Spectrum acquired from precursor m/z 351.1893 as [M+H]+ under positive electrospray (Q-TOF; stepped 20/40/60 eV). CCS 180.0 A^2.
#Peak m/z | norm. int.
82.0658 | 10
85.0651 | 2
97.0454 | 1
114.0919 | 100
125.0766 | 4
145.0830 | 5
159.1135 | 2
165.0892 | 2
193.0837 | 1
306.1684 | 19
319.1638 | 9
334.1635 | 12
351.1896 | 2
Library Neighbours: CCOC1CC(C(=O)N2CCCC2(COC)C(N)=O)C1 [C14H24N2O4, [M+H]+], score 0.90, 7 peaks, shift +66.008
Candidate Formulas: C16H25F3N2O3 (+0.8 ppm), C13H26N4O7 (+5.4 ppm), C14H24F6N2O (+7.8 ppm); 42 CHNOPSFCl formulas within 10 ppm
Formula: C16H25F3N2O3
Neutral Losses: H3N (ammonia) to 334.1635; CH3NO (formamide (or NH3 + CO)) to 306.1684
Smiles: COCC1(C(N)=O)CCCN1C(=O)CC1CCC(C(F)(F)F)CC1
